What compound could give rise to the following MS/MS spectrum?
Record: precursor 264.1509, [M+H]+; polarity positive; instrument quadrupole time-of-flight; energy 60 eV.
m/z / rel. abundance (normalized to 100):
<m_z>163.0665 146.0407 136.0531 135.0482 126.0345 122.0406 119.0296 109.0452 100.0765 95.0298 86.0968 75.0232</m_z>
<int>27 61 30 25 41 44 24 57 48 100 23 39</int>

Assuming [M+H]+, subtracting the adduct gives 264.1509 - 1.0073 = 263.1436 Da for the neutral.
The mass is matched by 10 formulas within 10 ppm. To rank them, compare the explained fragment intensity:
C14H18FN3O +0.9 ppm, 86%
C7H15F2N9 +6.7 ppm, 69%
C9H21N5O2S +7.7 ppm, 44%
C17H17N3 +5.2 ppm, 20%
Since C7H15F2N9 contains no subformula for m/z 100.0765, and C14H18FN3O yields C5H10NO+, the latter is preferred.
Fragment-based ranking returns C14H18FN3O; error = +0.9 ppm, RDBE = 7.
Major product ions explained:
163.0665 C9H8FN2+, loss of C5H11NO
146.0407 C9H5FN+, loss of C5H14N2O
122.0406 C7H5FN+, loss of C7H14N2O
109.0452 C7H6F+, loss of C7H13N3O; fluorobenzyl
100.0765 C5H10NO+, loss of C9H9FN2
95.0298 C6H4F+, loss of C8H15N3O
75.0232 C6H3+, loss of C8H16FN3O
For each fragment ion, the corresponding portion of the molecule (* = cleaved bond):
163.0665 *CCNc1ccc(F)cc1C#N
122.0406 *c1ccc(F)cc1C#N
100.0765 *N1CCCOCC1
95.0298 *c1ccc(F)cc1*
Taken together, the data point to N#Cc1cc(F)ccc1NCCN1CCCOCC1 (C14H18FN3O).
